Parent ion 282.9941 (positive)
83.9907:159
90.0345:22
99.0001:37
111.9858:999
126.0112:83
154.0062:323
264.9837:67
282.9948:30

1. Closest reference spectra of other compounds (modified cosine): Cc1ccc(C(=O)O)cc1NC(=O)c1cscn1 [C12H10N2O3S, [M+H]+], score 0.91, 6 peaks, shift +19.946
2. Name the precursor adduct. [M+H]+
3. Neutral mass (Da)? 281.9866
4. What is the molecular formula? C11H7ClN2O3S
5. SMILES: O=C(O)c1cc(Cl)cc(NC(=O)c2cscn2)c1
6. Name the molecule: 3-chloro-5-(1,3-thiazole-4-amido)benzoic acid
7. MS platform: Bruker timsTOF Pro 2
8. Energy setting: stepped 20/40/60 eV
9. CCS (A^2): 162.1
